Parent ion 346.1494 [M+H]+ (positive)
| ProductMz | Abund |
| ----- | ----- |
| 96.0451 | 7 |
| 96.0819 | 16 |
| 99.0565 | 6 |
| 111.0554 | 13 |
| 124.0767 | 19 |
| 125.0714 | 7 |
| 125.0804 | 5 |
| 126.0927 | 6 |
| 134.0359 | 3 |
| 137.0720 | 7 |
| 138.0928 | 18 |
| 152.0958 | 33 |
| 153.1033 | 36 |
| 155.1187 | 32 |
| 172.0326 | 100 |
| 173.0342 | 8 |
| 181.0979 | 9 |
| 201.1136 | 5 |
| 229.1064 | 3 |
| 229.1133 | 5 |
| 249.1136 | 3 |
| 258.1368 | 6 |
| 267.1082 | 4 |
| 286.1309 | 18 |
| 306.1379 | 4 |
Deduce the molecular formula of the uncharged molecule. C14H18F3N5O2. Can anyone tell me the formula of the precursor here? C14H19F3N5O2+. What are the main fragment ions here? 286.1309 C14H16N5O2+, 181.0979 C9H13N2O2+, 155.1187 C8H15N2O+, 126.0927 C7H12NO+, 125.0714 C6H9N2O+, 111.0554 C5H7N2O+, 99.0565 C4H7N2O+, 96.0819 C6H10N+. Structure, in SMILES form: CN1CC2C(CCCN2C(=O)Nc2cn(C)nc2C(F)(F)F)C1=O. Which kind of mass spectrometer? Bruker timsTOF Pro 2. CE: 40 eV. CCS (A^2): 205.6.
